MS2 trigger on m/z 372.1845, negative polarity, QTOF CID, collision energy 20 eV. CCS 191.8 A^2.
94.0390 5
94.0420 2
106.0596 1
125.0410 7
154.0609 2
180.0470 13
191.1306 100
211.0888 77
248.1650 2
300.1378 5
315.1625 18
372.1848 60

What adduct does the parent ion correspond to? [M-H]-. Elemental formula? C19H24FN5O2. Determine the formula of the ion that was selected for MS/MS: C19H23FN5O2-. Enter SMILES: COc1ccc(CNC(=O)N(C)C2CCCN(c3cccnn3)C2)cc1F.
